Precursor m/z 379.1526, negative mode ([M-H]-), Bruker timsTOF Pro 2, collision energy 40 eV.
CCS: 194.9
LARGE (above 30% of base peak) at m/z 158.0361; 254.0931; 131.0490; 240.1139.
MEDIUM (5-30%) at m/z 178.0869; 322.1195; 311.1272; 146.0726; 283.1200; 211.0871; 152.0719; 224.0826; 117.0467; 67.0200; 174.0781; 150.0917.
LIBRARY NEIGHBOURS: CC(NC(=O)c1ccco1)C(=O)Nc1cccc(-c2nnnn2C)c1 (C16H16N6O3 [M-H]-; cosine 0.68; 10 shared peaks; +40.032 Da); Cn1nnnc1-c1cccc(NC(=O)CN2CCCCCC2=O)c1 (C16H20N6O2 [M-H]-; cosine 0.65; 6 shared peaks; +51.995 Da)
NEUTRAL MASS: 380.1597
CANDIDATE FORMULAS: C19H20N6O3 (+0.5 ppm), C9H26F2N8O2S2 (+2.8 ppm), C18H24N2O7 (+4.0 ppm); 105 CHNOPSFCl formulas within 10 ppm
FORMULA: C19H20N6O3
FRAGMENTS: 311.1272 C15H15N6O2-; 211.0871 C13H11N2O-; 178.0869 C10H12NO2-; 152.0719 C8H10NO2-; 131.0490 C9H7O-
SMILES: Cn1nnnc1-c1cccc(NC(=O)C2CCCCN2C(=O)c2ccco2)c1
